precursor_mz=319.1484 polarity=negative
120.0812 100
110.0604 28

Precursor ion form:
[M-H]-
Which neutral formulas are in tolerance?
C17H24N2O2S (-0.5 ppm), C16H26ClFO3 (+0.7 ppm), C19H25ClO2 (+4.3 ppm), C18H25O3P (+4.8 ppm); 16 CHNOPSFCl formulas within 5 ppm
Suggest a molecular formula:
C17H24N2O2S
Does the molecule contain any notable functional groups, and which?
ester, aniline nitrogen, benzene ring, piperidine
Write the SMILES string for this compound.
CCOC(=O)C1CCCN(C(=S)Nc2cc(C)cc(C)c2)C1
Which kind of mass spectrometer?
Orbitrap ID-X
CE:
NCE 30
